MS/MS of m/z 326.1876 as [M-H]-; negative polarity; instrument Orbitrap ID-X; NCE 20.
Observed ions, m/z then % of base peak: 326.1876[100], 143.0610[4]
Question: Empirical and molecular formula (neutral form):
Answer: C19H25N3O2
Question: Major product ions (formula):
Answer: 143.0610 C9H7N2-
Question: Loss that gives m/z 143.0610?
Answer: C10H17NO2
Question: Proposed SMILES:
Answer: CC(C)CC1CC(NC(=O)c2cn[nH]c2-c2ccccc2)CCO1
